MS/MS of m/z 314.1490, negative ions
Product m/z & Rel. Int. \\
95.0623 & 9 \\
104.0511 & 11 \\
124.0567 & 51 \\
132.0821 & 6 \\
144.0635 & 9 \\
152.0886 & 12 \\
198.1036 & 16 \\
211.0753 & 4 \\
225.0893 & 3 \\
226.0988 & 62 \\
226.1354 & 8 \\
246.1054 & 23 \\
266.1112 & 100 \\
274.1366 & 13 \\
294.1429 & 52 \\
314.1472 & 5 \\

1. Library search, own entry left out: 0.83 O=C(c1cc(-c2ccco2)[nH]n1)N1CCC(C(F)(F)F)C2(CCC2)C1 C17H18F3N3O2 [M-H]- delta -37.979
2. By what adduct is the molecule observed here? [M-H]-
3. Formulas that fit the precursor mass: C15H20F3N3O (+1.4 ppm), C12H21F4N3O2 (-2.3 ppm), C9H25N5O5S (-4.3 ppm), C10H27ClN5O2P (-8.9 ppm); 31 CHNOPSFCl formulas within 10 ppm
4. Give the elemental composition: C15H20F3N3O
5. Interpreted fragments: 294.1429 C15H18F2N3O-; 266.1112 C13H14F2N3O-; 246.1054 C13H13FN3O-
6. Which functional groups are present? amide; piperidine; imidazole; trifluoromethyl
7. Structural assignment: Cc1nc(C(=O)N2CCC(C(F)(F)F)C3(CCC3)C2)c(C)[nH]1
8. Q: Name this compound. 6-(2,5-dimethyl-1H-imidazole-4-carbonyl)-9-(trifluoromethyl)-6-azaspiro[3.5]nonane
9. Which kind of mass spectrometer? Bruker timsTOF Pro 2
10. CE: 40 eV
11. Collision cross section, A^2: 169.7
